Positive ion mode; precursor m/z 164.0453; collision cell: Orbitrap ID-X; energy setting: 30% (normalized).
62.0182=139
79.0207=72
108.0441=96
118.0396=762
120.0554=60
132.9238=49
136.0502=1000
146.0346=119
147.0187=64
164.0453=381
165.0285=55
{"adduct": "[M+H]+", "neutral_mass": "163.0382", "formula": "C7H5N3O2", "precursor_ion": "C7H6N3O2+"}
